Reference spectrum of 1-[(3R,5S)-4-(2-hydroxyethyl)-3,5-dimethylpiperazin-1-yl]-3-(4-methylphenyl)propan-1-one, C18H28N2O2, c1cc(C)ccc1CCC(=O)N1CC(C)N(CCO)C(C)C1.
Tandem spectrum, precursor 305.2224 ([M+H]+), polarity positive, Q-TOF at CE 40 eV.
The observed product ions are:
0-5% | 77.0389 79.0544 81.0696 88.0757 91.0542 103.0546 204.1385
5-30% | 84.0809 98.0968 119.0859 159.1498 244.1700 248.1654
30-100% | 102.0916 105.0702
CCS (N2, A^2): 168.6
